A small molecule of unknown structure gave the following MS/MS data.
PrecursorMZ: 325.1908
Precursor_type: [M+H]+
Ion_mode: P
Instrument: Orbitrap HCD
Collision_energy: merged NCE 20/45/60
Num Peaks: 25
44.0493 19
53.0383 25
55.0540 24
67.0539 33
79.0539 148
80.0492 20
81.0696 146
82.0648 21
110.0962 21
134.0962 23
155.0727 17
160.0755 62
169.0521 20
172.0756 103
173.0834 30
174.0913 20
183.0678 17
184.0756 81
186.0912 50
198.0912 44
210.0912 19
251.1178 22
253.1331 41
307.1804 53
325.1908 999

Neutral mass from [M+H]+: 325.1908 - 1.0073 = 324.1835 Da.
13 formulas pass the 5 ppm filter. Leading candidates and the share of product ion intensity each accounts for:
C10H22F2N8O2 +0.4 ppm, 87%
C20H24N2O2 -0.8 ppm, 100%
C13H21FN8O +4.0 ppm, 83%
Fragment-based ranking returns C20H24N2O2; error = -0.8 ppm, RDBE = 10.
Annotated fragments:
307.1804 C20H23N2O+, loss of water (H2O)
186.0912 C12H12NO+, loss of C8H13NO
184.0756 C12H10NO+, loss of C8H15NO
172.0756 C11H10NO+, loss of C9H15NO
160.0755 C10H10NO+, loss of C10H15NO
81.0696 C6H9+, loss of C14H16N2O2
79.0539 C6H7+, loss of C14H18N2O2
Compound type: Cinchona alkaloids
These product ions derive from C=CC1CN2CCC1CC2C(O)c1ccnc2ccc(OC)cc12, molecular formula C20H24N2O2.
